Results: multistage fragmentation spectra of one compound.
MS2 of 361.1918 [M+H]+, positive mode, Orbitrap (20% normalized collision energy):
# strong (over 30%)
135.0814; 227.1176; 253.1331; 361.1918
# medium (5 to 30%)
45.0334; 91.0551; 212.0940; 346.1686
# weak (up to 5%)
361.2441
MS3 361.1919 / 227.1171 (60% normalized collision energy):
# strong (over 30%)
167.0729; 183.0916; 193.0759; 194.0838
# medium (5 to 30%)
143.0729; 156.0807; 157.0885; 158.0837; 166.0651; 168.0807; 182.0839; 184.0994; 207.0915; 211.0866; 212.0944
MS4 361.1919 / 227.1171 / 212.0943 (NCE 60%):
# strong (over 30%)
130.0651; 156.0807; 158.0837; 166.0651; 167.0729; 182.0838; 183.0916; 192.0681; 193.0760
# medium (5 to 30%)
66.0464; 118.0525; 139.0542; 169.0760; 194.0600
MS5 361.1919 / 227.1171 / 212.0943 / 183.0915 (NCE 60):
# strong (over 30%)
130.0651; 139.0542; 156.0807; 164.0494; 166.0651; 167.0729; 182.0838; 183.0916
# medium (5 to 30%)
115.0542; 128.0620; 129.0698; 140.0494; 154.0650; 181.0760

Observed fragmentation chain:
C20H26FN2O3+, minus C6H11FO2 gives C14H15N2O+, minus CH3 gives C13H12N2O+, minus CHO gives C12H11N2+
{"formula": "C20H25FN2O3", "smiles": "CNc1ccc(C=Cc2ccc(OCCOCCOCCF)nc2)cc1", "name": "Flobetapir"}
